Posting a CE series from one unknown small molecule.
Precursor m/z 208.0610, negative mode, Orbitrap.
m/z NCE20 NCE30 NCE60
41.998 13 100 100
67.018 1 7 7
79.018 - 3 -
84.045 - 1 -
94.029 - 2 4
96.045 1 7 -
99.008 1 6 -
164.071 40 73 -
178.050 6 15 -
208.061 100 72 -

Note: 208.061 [C10H10NO4-] is the top peak at low CE, replaced by 41.998 [CNO-] once the energy is high.
- What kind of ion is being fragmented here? [M-H]-
- Peak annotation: 178.050 C9H8NO3-; 164.071 C9H10NO2-; 41.998 CNO-
- Which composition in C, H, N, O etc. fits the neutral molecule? C10H11NO4
- Assign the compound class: Organoheterocyclic compounds > Pyrrolidines
- Annotated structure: O=C(O)C1CC(=O)N(Cc2ccco2)C1
